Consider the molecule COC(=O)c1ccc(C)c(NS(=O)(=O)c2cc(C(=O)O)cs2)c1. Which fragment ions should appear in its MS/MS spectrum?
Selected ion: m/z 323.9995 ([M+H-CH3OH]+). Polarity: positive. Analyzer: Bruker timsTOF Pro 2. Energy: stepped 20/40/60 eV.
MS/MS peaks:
323.9993,999 = C13H10NO5S2+ / 174.9532,50 = C5H3O3S2+ / 133.0537,85 = C8H7NO+ / 109.9843,28 / 105.0575,541 = C7H7N+ / 104.0499,571 = C7H6N+ / 78.0469,105 / 77.0386,111 = C6H5+
CCS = 169.0
